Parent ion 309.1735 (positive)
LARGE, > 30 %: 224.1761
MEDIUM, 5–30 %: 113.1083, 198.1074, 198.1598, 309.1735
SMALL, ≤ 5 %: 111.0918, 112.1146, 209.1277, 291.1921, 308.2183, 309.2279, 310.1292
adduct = [M+H]+
neutral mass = 308.1671
formula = C15H24N4OS
precursor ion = C15H25N4OS+
fragments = 224.1761 C12H22N3O+; 198.1074 C9H16N3S+; 113.1083 C6H13N2+
smiles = C1(C(N)C(=O)N2CCN(C(C)c3nccs3)CC2)CCC1
instrument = Bruker timsTOF Pro 2
collision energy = 20 eV
ccs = 171.2
